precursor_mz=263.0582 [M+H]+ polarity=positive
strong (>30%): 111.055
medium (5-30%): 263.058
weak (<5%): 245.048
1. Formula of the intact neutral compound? C13H11ClN2O2
2. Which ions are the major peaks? 245.048 C13H10ClN2O+; 111.055 C5H7N2O+
3. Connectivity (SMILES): O=C(Cc1cccc(Cl)c1)Nc1c[nH]ccc1=O
4. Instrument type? Orbitrap ID-X
5. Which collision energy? 15% (normalized)
